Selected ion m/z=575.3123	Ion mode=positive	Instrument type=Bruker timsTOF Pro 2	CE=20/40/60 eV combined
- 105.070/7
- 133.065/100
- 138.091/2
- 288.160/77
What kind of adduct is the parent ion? [2M+H]+. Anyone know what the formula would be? C17H21NO3. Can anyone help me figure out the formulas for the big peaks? 288.160 C17H22NO3+, 133.065 C9H9O+, 105.070 C8H9+. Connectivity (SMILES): Cc1cc(C)cc(C(=O)OCC2CC(=O)N(C3CC3)C2)c1.
